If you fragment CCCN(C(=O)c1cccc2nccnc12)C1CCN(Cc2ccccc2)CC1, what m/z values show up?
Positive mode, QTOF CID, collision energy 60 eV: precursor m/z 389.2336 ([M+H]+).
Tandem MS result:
# DOMINANT
91.0545
# INTERMEDIATE
129.0452
# MINOR
157.0410 / 174.1280
